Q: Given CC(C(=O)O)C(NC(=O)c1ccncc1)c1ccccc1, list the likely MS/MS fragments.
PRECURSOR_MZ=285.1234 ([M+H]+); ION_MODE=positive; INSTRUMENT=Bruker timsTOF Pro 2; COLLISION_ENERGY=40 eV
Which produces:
{"mass": [79.042, 80.050, 91.055, 95.061, 105.046, 106.066, 107.037, 107.050, 121.041, 123.056, 149.036, 168.082, 183.093, 211.088], "ab": [100, 31, 3, 11, 4, 28, 13, 6, 2, 78, 14, 3, 7, 34], "label": ["C5H5N+", "C5H6N+", "C7H7+", "C5H7N2+", "C6H5N2+", "C7H8N+", "C6H5NO+", "", "C6H5N2O+", "C6H7N2O+", "", "", "C12H11N2+", "C13H11N2O+"]}
Collision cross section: 174.0
